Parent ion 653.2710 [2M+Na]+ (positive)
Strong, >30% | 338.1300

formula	C17H21N3OS
instrument	Bruker timsTOF Pro 2
collision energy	40 eV
ccs	238.7
